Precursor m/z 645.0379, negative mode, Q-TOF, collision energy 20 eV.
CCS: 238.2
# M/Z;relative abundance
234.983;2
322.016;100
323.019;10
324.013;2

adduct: [2M-H]-
formula: C11H14ClNO6S
fragments: 322.016 C11H13ClNO6S-
